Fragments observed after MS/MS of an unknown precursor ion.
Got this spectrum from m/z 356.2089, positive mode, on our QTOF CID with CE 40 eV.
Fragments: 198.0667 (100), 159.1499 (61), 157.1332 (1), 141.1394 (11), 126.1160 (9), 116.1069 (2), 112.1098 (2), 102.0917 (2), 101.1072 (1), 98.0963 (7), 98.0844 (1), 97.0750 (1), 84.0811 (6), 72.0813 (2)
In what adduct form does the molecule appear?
[M+H]+
Neutral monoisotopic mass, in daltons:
355.2008
Write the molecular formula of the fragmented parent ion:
C19H26N5O2+
Product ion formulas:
198.0667 C11H8N3O+, 159.1499 C8H19N2O+, 141.1394 C8H17N2+, 126.1160 C7H14N2+, 98.0963 C6H12N+, 84.0811 C5H10N+
Which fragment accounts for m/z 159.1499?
C8H19N2O+
Fragment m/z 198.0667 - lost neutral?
C8H18N2O
Write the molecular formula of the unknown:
C19H25N5O2
Total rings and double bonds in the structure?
10
Substructures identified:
alcohol, tertiary amine, urea, benzene ring, piperazine, pyrimidine
Give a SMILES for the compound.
CC(O)CN1CCN(C(=O)Nc2cnc(-c3ccccc3)nc2)C(C)C1
